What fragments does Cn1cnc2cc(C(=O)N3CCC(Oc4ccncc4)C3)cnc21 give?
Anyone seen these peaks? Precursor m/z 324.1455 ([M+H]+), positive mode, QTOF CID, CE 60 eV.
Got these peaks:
Mass & Intensity % \\
64.018 & 2 \\
78.034 & 7 \\
91.029 & 14 \\
96.045 & 36 \\
105.045 & 13 \\
117.033 & 3 \\
132.056 & 100 \\
160.051 & 25 \\
